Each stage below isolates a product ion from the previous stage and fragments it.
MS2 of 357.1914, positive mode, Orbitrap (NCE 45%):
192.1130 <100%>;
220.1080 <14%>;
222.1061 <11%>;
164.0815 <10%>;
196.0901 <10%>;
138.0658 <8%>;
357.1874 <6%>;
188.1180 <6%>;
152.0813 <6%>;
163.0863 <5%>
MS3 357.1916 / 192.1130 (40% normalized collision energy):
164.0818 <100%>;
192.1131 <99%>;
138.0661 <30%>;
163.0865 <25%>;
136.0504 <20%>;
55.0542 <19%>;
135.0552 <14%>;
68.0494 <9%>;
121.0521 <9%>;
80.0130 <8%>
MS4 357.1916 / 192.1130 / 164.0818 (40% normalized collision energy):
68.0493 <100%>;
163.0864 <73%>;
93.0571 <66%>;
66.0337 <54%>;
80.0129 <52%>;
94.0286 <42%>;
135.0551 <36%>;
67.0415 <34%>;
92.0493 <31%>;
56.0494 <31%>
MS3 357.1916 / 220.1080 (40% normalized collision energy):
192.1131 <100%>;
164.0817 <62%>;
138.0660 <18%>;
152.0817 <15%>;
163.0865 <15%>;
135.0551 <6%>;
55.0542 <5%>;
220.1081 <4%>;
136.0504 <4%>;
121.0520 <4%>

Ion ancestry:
C19H25N4O3+, minus C9H11NO2 gives C10H14N3O+, minus C2H4 gives C8H10N3O+
C19H25N4O3+, minus C8H11NO gives C11H14N3O2+
Determine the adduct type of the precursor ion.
[M+H]+
Molecular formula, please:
C19H24N4O3
Resolved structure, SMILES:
COc1ccc(C)cc1NC(=O)C1CCCN(c2ccc(=O)n(C)n2)C1
